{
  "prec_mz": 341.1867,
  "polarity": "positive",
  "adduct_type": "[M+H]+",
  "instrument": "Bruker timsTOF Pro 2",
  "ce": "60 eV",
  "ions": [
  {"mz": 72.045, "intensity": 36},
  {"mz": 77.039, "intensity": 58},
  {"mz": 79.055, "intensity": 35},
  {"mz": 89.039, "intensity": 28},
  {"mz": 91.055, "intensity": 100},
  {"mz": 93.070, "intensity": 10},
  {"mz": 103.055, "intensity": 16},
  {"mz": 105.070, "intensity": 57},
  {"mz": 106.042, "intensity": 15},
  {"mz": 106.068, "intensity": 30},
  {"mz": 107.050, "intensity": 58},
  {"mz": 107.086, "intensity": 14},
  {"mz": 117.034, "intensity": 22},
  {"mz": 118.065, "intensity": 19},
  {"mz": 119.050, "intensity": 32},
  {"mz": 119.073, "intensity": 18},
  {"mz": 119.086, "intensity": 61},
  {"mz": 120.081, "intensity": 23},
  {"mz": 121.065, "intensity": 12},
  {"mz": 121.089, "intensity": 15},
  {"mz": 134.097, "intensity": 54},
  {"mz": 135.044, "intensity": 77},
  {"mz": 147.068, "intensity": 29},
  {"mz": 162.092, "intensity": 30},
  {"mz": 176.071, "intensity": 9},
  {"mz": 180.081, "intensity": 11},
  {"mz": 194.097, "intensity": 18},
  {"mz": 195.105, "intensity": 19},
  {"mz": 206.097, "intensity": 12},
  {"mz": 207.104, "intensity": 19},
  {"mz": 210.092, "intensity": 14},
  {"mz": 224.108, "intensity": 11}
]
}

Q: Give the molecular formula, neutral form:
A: C20H24N2O3
Q: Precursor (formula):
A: C20H25N2O3+
Q: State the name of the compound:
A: 3-{[(3,4-dimethylphenyl)carbamoyl]methoxy}-N,N,4-trimethylbenzamide
Q: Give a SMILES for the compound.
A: Cc1ccc(NC(=O)COc2cc(C(=O)N(C)C)ccc2C)cc1C
